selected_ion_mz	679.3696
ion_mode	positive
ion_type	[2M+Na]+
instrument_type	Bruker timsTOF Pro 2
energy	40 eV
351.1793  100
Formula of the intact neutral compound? C18H24N4O2
